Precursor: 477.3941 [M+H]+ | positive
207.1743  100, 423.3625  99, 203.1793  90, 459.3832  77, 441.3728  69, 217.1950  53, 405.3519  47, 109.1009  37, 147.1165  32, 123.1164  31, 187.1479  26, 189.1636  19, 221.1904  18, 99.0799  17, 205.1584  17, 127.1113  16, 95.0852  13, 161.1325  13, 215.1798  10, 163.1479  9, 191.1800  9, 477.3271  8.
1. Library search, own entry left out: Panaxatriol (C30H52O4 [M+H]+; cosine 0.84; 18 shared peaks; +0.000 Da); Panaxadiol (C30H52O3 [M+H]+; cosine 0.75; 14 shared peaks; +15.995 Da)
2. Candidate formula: C30H52O4
3. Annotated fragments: 459.3832 C30H51O3+; 441.3728 C30H49O2+; 423.3625 C30H47O+; 405.3519 C30H45+; 217.1950 C16H25+; 207.1743 C14H23O+; 203.1793 C15H23+; 109.1009 C8H13+
4. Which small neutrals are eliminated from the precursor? H2O (water) to 459.3832; H4O2 (two waters) to 441.3728
5. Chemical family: Prenol lipids / Triterpenoids
6. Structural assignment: CC12CC(O)C3C(C)(C)C(O)CCC3(C)C1CC(O)C1C(C(C)(O)CCC=C(C)C)CCC12C
7. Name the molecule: Protopanaxatriol
8. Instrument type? Orbitrap ID-X
9. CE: NCE 20
